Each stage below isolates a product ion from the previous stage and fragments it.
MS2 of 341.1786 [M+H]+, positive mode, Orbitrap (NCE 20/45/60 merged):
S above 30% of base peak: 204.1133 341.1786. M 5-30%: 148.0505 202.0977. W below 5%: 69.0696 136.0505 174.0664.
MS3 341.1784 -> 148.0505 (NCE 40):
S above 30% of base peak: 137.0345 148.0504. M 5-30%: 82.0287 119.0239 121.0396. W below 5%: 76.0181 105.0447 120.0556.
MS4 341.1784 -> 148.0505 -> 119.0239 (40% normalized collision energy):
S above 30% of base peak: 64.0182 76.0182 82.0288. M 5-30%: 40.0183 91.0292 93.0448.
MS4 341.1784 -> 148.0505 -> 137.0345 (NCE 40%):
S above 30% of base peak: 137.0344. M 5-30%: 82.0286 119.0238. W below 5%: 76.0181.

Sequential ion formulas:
C16H23F2N4O2+ -(C9H17F2NO)-> C7H6N3O+ -(CH3N)-> C6H3N2O+
Empirical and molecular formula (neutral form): C16H22F2N4O2. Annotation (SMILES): O=C(Nc1ccc(N2CCCCC2)nc1)N1CCOCC(F)(F)C1.
